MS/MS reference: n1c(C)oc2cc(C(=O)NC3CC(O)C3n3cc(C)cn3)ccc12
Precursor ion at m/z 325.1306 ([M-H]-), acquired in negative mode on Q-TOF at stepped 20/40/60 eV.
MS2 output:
#1 81.0463|14
#2 132.0448|17
#3 149.0712|9
#4 157.0403|3
#5 175.0505|59
#6 186.0440|23
#7 201.0665|23
#8 225.0669|5
#9 280.1099|6
#10 281.1050|2
#11 307.1205|100
#12 325.1310|17
